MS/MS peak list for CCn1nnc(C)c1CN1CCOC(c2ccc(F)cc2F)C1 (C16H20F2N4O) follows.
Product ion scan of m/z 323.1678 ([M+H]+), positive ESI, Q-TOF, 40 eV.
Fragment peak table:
84.056 13 C3H6N3+
96.056 13 C4H6N3+
101.039 4
112.087 39 C5H10N3+
121.045 9
124.087 15 C6H10N3+
127.036 32 C7H5F2+
135.061 2 C9H8F+
141.051 29 C8H7F2+
153.046 12
154.047 17 C8H6F2N+
155.067 3 C9H9F2+
162.072 3 C10H9FN+
165.052 4 C10H7F2+
167.055 2 C9H7F2N+
180.062 2 C10H8F2N+
182.078 100 C10H10F2N+
212.088 94 C11H12F2NO+
Collision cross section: 174.7
